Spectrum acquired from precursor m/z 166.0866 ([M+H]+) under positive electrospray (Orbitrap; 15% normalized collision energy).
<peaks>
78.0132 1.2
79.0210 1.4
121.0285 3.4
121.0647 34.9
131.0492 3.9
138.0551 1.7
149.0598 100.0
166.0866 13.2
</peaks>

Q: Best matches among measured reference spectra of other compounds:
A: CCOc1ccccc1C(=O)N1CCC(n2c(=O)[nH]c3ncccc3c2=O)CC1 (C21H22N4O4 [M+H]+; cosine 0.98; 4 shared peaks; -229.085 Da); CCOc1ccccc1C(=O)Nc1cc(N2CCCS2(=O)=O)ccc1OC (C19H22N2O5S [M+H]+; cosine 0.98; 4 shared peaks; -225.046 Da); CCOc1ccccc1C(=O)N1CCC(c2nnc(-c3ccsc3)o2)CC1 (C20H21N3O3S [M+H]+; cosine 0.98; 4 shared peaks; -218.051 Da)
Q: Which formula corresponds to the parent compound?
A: C9H11NO2
Q: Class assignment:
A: Benzenoids > Benzene and substituted derivatives > Benzoic acids and derivatives
Q: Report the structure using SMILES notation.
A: CCOc1ccccc1C(N)=O
Q: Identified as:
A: 2-ETHOXYBENZAMIDE
